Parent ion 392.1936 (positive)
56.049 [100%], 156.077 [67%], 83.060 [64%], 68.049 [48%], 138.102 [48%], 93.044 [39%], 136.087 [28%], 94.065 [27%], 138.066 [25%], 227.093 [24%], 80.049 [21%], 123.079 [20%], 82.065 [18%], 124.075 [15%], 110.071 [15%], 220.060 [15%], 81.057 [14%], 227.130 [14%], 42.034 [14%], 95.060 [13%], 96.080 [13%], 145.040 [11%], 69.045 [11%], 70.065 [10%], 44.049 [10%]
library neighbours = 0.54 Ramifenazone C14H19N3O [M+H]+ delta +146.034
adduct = [M+H]+
neutral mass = 391.1869
candidate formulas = C19H21N9O (-1.5 ppm), C16H30N3O6P (-2.3 ppm), C21H30ClN3S (+3.6 ppm), C12H27F2N5O7 (-3.9 ppm), C12H26N9O4P (+4.6 ppm); 38 CHNOPSFCl formulas within 5 ppm
formula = C19H21N9O
fragments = 83.060 C4H7N2+; 68.049 C4H6N+; 56.049 C3H6N+
smiles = CC1=C(C(=O)Nc2cccc(-c3n[nH]c(C4CC4)n3)c2)C(C)n2nnnc2N1C
instrument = Orbitrap ID-X
collision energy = NCE 60%
